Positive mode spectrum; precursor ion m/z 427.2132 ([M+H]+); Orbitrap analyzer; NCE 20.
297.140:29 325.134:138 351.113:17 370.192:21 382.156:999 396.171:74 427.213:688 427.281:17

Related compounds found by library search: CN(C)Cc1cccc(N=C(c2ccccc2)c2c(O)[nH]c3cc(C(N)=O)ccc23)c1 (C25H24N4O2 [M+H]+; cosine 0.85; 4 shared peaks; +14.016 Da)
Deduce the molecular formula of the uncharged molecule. C26H26N4O2
Which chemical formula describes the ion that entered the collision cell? C26H27N4O2+
Class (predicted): Indoles and derivatives / Indolecarboxylic acids and derivatives
Predicted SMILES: c1ccc(CN(C)C)cc1N=C(c1ccccc1)c1c(O)[nH]c2cc(C(=O)NC)ccc12
Which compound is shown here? MEK inhibitor
